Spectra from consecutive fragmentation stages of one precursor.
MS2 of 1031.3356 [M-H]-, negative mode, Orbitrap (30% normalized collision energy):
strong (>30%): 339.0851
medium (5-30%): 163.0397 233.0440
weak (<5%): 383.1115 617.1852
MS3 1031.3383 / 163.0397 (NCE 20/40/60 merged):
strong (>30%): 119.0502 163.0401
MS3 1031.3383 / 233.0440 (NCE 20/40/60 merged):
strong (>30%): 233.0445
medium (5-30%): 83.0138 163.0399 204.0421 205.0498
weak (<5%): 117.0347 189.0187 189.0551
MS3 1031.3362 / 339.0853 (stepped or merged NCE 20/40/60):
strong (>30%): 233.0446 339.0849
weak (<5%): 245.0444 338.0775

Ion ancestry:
C49H59O24-, minus C40H52O21 gives C9H7O3-
Q: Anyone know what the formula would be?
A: C49H60O24
Q: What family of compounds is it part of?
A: Flavonoids / Flavonoid glycosides
Q: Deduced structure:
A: CC(=O)OC1C(OC2C(C)OC(Oc3cc(O)c(C4OCC(O)C(O)C4OC4OC(C)C(O)C(O)C4O)c(O)c3C(=O)CCc3ccc(O)cc3)C(OC(=O)C=Cc3ccc(O)cc3)C2O)OC(C)C(O)C1O
